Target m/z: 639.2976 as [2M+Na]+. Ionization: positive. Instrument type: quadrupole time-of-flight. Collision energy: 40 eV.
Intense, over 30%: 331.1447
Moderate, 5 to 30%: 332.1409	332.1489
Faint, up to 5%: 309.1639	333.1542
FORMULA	C16H21FN2O3
